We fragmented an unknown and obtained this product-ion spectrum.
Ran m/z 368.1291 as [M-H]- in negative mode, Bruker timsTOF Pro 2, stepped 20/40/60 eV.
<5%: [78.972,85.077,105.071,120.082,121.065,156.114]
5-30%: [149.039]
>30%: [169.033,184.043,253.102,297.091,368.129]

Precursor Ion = C16H22N3O5S-
Fragments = 297.091 C13H17N2O4S-, 253.102 C12H17N2O2S-, 184.043 C8H10NO2S-, 169.033 C8H9O2S-, 149.039 C4H9N2O2S-
Formula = C16H23N3O5S
Rdbe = 7
Smiles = Cc1cc(C(=O)O)cc(S(=O)(=O)N2CCN(C(=O)NCC)CC2)c1C
